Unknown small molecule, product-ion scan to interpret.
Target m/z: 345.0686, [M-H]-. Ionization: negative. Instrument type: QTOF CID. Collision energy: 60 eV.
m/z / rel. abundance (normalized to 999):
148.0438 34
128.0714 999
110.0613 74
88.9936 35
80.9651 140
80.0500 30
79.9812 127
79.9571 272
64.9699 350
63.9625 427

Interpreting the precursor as [M-H]- gives M = 345.0686 + 1.0073, i.e. 346.0759 Da.
10 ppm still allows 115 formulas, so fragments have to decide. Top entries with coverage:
C9H16F2N4O6S 0.0 ppm, 100%
C14H19ClN2O4S +1.4 ppm, 100%
C13H19N2O5PS +1.9 ppm, 100%
C12H18N4O4S2 -3.1 ppm, 100%
The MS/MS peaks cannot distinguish C14H19ClN2O4S from C12H18N4O4S2. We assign C14H19ClN2O4S (+1.4 ppm error, RDBE 6).
Fragment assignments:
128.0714 C6H10NO2-, loss of C8H8ClNO2S
110.0613 C6H8NO-, loss of C8H10ClNO3S
88.9936 C2H3NOS-, loss of C12H15ClNO3
79.9812 H2NO2S-, loss of C14H16ClNO2
79.9571 O3S-, loss of C14H18ClN2O
64.9699 HO2S-, loss of C14H17ClN2O2
63.9625 O2S-, loss of C14H18ClN2O2
Proposed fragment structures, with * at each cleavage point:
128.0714 *N1CCC(C(=O)O)CC1
110.0613 *C(=O)C1CCN(*)CC1
Output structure CN(Cc1cccc(Cl)c1)S(=O)(=O)N1CCC(C(=O)O)CC1, formula C14H19ClN2O4S.
